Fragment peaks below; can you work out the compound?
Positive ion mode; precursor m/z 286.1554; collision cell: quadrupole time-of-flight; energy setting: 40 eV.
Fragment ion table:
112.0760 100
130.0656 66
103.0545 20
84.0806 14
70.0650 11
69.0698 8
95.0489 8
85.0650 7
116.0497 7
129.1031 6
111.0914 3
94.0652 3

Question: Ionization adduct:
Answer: [M+H]+
Question: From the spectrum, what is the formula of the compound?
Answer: C16H19N3O2
Question: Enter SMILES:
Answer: c1cc(CCC(=O)NC2CCC(=O)NC2C)ccc1C#N
